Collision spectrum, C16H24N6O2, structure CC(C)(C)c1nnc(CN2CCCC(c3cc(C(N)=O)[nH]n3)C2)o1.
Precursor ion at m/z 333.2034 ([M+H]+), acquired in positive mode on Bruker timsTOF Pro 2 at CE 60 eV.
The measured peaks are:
**> 30 %** 190.0979 [C10H12N3O+]
**5–30 %** 91.0544 106.0655 [C7H8N+] 118.0650 [C8H8N+] 119.0716 [C8H9N+] 134.0972 135.0927 [C8H11N2+] 147.0564 [C8H7N2O+] 161.0722 [C9H9N2O+]
**≤ 5 %** 77.0388 [C6H5+] 79.0545 [C6H7+] 82.0655 [C5H8N+] 94.0653 [C6H8N+] 103.0546 105.0700 108.0808 117.0578 [C8H7N+] 119.0494 132.0815 133.0863
CCS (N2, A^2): 188.8
